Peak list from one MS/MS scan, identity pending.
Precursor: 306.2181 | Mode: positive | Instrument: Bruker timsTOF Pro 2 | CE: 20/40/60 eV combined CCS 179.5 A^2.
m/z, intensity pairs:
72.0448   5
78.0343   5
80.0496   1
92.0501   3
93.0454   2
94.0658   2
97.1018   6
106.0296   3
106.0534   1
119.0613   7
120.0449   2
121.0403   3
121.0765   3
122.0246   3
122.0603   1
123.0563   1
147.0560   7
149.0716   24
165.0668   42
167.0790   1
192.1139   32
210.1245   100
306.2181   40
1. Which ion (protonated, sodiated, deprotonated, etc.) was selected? [M+H]+
2. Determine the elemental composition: C17H27N3O2
3. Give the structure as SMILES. CC1CCCCC1OCCNc1ccc(C(=O)N(C)C)cn1
